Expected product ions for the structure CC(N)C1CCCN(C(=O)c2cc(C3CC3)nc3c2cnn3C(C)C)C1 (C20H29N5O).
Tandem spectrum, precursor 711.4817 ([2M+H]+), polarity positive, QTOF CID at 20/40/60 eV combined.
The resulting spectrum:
228.1141 143
339.2185 145
356.2457 999
Ion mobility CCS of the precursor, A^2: 275.8
